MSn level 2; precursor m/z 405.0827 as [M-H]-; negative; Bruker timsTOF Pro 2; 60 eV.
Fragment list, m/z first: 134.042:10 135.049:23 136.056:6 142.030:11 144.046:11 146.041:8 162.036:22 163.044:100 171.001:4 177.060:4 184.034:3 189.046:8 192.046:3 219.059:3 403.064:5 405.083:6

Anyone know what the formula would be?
C20H17ClF2N2O3
Predicted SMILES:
O=C1CCc2cc(C(=O)N3CCOC(c4ccc(F)c(Cl)c4)C3)c(F)cc2N1
